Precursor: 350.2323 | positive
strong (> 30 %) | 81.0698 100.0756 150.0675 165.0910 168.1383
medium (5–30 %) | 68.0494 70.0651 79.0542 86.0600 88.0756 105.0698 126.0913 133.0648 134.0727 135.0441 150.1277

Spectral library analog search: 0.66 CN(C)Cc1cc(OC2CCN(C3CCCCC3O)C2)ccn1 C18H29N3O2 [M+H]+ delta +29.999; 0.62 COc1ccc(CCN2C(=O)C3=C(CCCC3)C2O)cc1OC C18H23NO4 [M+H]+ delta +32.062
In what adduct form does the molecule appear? [M+H]+
Which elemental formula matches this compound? C20H31NO4
Report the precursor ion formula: C20H32NO4+
Enter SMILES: COc1ccc(CCOC2CCCCC2N2CCC(O)C2)cc1OC
Exam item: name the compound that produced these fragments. Vernakalant
MS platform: Orbitrap ID-X
Collision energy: 60% (normalized)
